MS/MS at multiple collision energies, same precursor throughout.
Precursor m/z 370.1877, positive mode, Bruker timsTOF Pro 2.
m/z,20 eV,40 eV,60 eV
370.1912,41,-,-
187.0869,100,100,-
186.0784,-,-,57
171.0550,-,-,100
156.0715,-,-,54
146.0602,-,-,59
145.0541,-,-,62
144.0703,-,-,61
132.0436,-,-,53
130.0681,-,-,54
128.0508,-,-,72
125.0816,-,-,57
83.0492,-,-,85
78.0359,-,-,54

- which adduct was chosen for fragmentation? [M+H]+
- Assign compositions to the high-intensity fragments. 187.0869 C11H11N2O+, 186.0784 C9H8N5+, 144.0703 C9H8N2+, 128.0508 C9H6N+, 83.0492 C5H7O+, 78.0359 C5H4N+
- Elemental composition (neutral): C19H23N5O3
- Title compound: N-{[1-(4-methoxyphenyl)-1H-pyrazol-3-yl]methyl}-8-oxo-2,7-diazaspiro[4.4]nonane-2-carboxamide
- Annotation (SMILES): COc1ccc(-n2ccc(CNC(=O)N3CCC4(CNC(=O)C4)C3)n2)cc1
